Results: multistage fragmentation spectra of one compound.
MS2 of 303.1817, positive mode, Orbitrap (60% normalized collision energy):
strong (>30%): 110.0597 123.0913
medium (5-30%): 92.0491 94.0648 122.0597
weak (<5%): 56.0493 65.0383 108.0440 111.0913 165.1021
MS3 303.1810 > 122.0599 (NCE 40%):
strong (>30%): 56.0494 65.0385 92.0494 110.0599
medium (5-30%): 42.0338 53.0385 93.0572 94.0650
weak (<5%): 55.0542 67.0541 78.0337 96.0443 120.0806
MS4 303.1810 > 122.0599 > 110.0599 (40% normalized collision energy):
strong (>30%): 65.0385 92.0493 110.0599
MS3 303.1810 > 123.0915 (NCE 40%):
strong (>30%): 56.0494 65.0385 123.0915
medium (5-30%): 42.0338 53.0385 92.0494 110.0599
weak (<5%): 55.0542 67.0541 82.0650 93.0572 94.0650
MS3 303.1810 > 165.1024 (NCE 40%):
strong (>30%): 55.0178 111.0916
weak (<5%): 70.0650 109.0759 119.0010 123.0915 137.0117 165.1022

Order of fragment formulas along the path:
C16H23N4O2+ -(C9H15N3O)-> C7H8NO+ -(C)-> C6H8NO+
C16H23N4O2+ -(C9H12N2O2)-> C7H11N2+
C16H23N4O2+ -(C7H10N2O)-> C9H13N2O+
What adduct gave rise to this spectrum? [M+H]+
Formula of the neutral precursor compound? C16H22N4O2
Common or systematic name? N-[(2-METHOXYPYRIDIN-3-YL)METHYL]-3-(1,3,5-TRIMETHYL-1H-PYRAZOL-4-YL)PROPANAMIDE
Structure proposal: n1(C)nc(C)c(CCC(=O)NCc2cccnc2OC)c1C
